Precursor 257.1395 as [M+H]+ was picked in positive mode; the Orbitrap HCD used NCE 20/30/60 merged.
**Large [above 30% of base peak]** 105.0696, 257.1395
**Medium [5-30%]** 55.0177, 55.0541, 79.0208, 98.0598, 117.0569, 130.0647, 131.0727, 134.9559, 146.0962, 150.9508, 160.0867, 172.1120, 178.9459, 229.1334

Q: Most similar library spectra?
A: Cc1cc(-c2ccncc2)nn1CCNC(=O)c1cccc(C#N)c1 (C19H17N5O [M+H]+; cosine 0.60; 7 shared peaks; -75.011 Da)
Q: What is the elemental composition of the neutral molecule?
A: C14H16N4O
Q: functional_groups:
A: lactam, benzene ring
Q: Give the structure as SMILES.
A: C1(Cn2cc(-c3ccc(C)cc3)nn2)CNC(=O)C1
